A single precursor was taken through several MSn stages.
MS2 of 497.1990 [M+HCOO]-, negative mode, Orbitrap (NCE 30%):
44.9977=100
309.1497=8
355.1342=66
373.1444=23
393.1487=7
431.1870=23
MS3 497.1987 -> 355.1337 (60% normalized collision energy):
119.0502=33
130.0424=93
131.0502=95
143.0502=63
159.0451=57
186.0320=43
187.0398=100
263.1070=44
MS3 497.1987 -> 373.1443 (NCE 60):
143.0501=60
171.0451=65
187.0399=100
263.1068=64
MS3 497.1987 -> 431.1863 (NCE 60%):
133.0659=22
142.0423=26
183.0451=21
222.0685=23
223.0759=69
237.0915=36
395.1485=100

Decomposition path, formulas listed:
C25H31F2O8- -(CH3FO2)-> C24H28FO6-
Formula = C24H30F2O6
Smiles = CC1(C)OC2CC3C4CC(F)C5=CC(=O)C=CC5(C)C4(F)C(O)CC3(C)C2(C(=O)CO)O1
Name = Fluocinolone acetonide
